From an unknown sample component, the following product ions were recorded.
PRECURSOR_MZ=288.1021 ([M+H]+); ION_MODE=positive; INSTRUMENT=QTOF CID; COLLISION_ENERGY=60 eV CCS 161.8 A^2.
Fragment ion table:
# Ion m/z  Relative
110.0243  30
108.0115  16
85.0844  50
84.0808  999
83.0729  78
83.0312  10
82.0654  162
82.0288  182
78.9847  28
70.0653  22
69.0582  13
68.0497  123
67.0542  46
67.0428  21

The [M+H]+ assignment implies a neutral mass of 288.1021 - 1.0073 = 287.0948 Da.
Formula: C11H17N3O4S, +2.9 ppm, RDBE 5 (one of 36 candidates at 10 ppm).
Fragment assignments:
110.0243 C5H4NO2+, loss of C6H14N2O2S
84.0808 C5H10N+, loss of C6H8N2O4S; tetrahydropyridinium (piperidine type)
83.0729 C5H9N+, loss of C6H9N2O4S
82.0654 C5H8N+, loss of C6H10N2O4S
82.0288 C4H4NO+, loss of C7H14N2O3S
68.0497 C4H6N+, loss of C7H12N2O4S
67.0542 C5H7+, loss of C6H11N3O4S
Cleavage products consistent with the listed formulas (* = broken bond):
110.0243 *C(=O)c1cc(C)no1
84.0808 *C1CCCN(*)C1
83.0729 *C1CCCN(*)C1
82.0654 *C1CCCN(*)C1
Pretty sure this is Cc1cc(C(=O)NC2CCCN(S(C)(=O)=O)C2)on1 - formula checks out as C11H17N3O4S.
